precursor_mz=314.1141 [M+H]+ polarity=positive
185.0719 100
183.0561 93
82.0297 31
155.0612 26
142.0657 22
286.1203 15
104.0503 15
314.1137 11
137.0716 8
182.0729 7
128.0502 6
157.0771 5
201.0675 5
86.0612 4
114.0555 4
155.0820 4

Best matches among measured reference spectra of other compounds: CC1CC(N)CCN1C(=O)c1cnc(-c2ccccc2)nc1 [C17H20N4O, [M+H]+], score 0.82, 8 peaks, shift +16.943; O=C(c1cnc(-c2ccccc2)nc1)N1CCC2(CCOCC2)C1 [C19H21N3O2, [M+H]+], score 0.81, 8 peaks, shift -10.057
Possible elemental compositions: C16H15N3O4 (+1.8 ppm), C13H16FN3O5 (-1.8 ppm), C11H15F4N3O3 (+6.0 ppm); 45 CHNOPSFCl formulas within 10 ppm
Formula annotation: C16H15N3O4
Q: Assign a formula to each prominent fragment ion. 286.1203 C15H16N3O3+; 185.0719 C11H9N2O+; 183.0561 C11H7N2O+; 182.0729 C11H8N3+; 157.0771 C10H9N2+; 155.0612 C10H7N2+; 86.0612 C4H8NO+; 82.0297 C4H4NO+
Give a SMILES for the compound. O=C(O)C1CN(C(=O)c2cnc(-c3ccccc3)nc2)CCO1
Instrument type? Bruker timsTOF Pro 2
Which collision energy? 40 eV
Collision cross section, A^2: 173.5
